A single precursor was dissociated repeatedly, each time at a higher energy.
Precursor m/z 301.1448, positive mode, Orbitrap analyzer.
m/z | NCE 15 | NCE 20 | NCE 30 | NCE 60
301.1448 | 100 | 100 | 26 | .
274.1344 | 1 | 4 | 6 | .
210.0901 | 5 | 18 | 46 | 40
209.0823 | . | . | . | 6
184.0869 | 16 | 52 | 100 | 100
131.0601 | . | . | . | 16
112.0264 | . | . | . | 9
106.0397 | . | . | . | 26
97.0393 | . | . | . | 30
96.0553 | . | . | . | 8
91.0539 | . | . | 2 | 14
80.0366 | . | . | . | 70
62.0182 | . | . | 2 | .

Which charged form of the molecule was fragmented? [M+H]+. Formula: C19H16N4. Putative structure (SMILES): c1ccc(CNc2c(-c3ccccc3)nc3ncccn23)cc1.
